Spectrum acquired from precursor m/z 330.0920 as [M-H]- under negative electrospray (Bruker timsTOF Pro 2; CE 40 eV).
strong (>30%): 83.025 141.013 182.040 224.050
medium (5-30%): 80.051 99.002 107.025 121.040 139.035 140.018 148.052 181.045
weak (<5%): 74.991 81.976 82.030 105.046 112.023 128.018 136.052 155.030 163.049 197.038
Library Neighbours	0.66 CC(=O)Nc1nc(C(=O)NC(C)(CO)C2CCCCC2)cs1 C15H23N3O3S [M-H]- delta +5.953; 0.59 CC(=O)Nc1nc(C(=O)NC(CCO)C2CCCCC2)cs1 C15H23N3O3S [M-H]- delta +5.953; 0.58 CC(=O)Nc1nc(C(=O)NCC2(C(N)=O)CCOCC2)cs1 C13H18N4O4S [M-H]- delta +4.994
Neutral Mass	331.0991
Formula	C16H17N3O3S
Fragments	224.050 C9H10N3O2S-; 182.040 C7H8N3OS-; 181.045 C8H9N2OS-; 141.013 C5H5N2OS-; 139.035 C6H7N2S-; 99.002 C3H3N2S-; 82.030 C4H4NO-; 80.051 C5H6N-
Smiles	CC(=O)Nc1nc(C(=O)N2Cc3ccccc3OCC2C)cs1
